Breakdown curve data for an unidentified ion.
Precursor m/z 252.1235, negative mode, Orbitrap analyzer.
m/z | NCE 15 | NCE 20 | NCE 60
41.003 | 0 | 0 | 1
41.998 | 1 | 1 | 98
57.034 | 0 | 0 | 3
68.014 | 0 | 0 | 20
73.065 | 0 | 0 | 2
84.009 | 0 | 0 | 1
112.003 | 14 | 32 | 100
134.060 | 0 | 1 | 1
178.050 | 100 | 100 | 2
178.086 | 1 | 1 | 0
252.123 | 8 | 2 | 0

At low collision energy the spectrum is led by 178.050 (C9H8NO3-); at high energy, 112.003 (C4H2NO3-) takes over.
Adduct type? [M-H]-
Peak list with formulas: 178.050 C9H8NO3-; 112.003 C4H2NO3-; 68.014 C3H2NO-; 41.998 CNO-
Write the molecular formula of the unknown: C13H19NO4
Structure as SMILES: CC(C)(C)OC(=O)NC1C2C=CC(C2)C1C(=O)O
